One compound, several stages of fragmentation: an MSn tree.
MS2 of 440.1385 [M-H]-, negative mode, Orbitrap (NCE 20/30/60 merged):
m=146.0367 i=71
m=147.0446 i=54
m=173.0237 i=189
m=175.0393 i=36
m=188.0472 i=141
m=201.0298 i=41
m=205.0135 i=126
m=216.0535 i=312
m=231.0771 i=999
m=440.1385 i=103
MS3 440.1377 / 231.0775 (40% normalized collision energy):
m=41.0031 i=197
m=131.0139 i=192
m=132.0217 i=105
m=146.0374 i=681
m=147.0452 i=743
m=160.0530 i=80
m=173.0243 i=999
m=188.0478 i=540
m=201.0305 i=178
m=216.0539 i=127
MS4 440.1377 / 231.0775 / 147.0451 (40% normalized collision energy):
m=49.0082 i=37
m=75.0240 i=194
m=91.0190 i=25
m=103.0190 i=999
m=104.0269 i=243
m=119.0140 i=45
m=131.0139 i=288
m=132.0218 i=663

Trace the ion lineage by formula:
C23H23ClN3O4-, minus C11H12ClNO gives C12H11N2O3-
FORMULA: C23H24ClN3O4
SMILES: COc1ccc(-c2ccc(=O)n(CCCC(=O)Nc3cccc(Cl)c3C)n2)cc1OC
